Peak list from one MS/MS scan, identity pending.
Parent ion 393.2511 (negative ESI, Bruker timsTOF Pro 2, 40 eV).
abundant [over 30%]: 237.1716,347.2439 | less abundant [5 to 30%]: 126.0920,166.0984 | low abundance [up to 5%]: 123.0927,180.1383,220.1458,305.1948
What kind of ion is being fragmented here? [M+HCOO]-. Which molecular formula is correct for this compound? C19H32N4O2. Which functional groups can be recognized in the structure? amide; pyrazole. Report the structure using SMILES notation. Cc1nn(C(C)C)cc1C(=O)NC(C)C(C)NC(=O)C1CCCCC1. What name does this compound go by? N-(3-{[3-methyl-1-(propan-2-yl)-1H-pyrazol-4-yl]formamido}butan-2-yl)cyclohexanecarboxamide.
